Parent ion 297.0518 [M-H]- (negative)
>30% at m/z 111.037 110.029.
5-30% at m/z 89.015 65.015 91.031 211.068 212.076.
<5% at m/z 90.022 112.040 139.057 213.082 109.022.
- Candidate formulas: C13H12F2N2O2S (+1.1 ppm), C16H14N2S2 (-2.6 ppm), C16H6N6O (-4.1 ppm), C13H9F3N2O3 (+8.6 ppm), C15H10F4O2 (-8.8 ppm); 60 CHNOPSFCl formulas within 10 ppm
- Molecular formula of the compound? C13H12F2N2O2S
- Write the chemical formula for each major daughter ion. 91.031 C5H3N2-
- Structure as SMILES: Cc1cc(S(=O)(=O)Nc2ccncc2F)cc(C)c1F
- Which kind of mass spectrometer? Bruker timsTOF Pro 2
- Collision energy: 60 eV
- CCS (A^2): 164.0
